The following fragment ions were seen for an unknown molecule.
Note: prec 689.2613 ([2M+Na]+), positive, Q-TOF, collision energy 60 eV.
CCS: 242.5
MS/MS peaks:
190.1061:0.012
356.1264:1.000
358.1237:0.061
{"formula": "C16H20ClN5O", "smiles": "Cc1cccc(CC(=O)N2CCCC2c2nc(N)n(C)n2)c1Cl"}
